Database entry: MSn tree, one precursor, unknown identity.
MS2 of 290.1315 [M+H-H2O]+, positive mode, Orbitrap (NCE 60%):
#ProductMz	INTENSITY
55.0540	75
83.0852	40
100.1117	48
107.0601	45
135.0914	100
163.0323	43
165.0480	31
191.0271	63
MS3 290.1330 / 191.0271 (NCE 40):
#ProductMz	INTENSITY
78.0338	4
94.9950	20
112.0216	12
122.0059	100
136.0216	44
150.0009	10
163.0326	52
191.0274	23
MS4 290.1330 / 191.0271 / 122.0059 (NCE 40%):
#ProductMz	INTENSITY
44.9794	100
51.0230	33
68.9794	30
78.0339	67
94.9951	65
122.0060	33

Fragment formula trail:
C15H20N3OS+, minus C6H13N gives C9H7N2OS+
FORMULA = C15H21N3O2S
SMILES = CC(C)(NC(=O)c1cc(-c2csc(C)n2)c[nH]1)C(C)(C)O
